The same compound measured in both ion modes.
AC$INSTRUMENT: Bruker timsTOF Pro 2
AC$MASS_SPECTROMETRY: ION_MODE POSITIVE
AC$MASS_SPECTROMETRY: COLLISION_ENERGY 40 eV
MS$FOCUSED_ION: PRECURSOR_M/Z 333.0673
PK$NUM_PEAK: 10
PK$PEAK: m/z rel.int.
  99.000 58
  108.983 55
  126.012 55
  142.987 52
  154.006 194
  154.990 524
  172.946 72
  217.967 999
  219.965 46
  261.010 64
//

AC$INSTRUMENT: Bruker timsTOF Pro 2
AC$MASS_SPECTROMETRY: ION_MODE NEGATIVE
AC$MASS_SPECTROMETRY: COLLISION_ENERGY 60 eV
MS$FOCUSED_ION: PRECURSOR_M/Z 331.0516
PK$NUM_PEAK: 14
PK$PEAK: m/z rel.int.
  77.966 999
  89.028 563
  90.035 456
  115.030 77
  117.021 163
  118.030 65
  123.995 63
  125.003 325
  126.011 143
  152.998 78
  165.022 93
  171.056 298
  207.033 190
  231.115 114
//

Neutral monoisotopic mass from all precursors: 332.0600 from 333.0673 as [M+H]+, 332.0589 from 331.0516 as [M-H]-.
1. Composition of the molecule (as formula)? C13H17ClN2O4S
2. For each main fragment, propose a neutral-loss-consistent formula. from the [M+H]+ precursor, 261.010 C9H10ClN2O3S+; 217.967 C7H5ClNO3S+; 172.946 C6H2ClO2S+; 154.006 C7H5ClNO+; 126.012 C6H5ClN+
3. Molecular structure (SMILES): CCC1COCCN1C(=O)c1ccc(S(N)(=O)=O)c(Cl)c1
